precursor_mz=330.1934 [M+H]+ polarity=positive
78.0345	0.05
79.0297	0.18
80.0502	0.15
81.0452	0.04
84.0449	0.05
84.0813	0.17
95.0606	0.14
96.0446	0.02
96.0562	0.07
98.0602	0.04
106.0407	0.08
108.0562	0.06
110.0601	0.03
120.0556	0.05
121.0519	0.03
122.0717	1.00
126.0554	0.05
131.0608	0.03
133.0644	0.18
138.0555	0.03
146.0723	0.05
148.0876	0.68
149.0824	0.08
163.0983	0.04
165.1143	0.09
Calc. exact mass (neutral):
329.1852
Which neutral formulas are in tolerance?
C16H28ClN3O2 (-2.7 ppm), C17H23N5O2 (+2.9 ppm), C16H27NO6 (+6.9 ppm), C14H27N5O2S (-7.4 ppm); 25 CHNOPSFCl formulas within 10 ppm
Which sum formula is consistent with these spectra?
C17H23N5O2
Composition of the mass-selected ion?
C17H24N5O2+
functional_groups:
amide, lactam, piperazine, pyrimidine
In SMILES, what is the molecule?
O=C1CC(C(=O)N2CCN(c3ncccn3)CC2)CN1CC1CC1
Which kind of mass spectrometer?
Bruker timsTOF Pro 2
Energy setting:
60 eV
CCS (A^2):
170.9
